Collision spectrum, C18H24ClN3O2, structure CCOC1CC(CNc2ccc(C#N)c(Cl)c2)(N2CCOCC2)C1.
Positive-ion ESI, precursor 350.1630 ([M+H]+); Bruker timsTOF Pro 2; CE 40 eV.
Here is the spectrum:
Weak (0-5%): 155.061, 198.150
Medium (5-30%): 83.050, 88.076, 150.092, 152.107, 154.087, 156.069, 163.006, 165.022, 181.077, 182.085, 191.038, 202.030, 263.084
Strong (30-100%): 217.053
Collision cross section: 188.2
